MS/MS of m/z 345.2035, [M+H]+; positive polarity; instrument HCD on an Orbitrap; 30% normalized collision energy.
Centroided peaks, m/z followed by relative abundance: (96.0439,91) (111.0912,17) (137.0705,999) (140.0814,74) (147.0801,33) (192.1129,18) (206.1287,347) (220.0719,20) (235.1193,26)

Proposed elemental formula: C17H24N6O2. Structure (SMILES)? Cc1nn(C)c(C)c1C(=O)N1CCC(Oc2ccc(N(C)C)nn2)C1.
